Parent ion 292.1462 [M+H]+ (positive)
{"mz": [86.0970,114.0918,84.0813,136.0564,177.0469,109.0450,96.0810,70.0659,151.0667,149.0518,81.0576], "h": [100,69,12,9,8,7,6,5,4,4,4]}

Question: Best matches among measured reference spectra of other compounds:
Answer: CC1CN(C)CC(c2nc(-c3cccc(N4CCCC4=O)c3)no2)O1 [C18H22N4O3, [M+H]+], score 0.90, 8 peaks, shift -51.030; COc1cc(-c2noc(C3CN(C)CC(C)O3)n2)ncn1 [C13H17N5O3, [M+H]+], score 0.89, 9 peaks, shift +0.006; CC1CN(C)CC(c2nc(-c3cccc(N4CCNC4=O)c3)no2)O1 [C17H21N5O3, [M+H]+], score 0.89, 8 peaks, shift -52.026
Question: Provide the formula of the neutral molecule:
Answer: C15H18FN3O2
Question: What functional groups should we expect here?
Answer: tertiary amine, benzene ring, morpholine, aryl fluoride
Question: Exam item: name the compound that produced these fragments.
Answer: 2-[3-(3-fluoro-4-methylphenyl)-1,2,4-oxadiazol-5-yl]-4,6-dimethylmorpholine
Question: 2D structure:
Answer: Cc1ccc(-c2noc(C3CN(C)CC(C)O3)n2)cc1F
Question: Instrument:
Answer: Bruker timsTOF Pro 2
Question: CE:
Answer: 40 eV
Question: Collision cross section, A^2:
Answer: 177.4
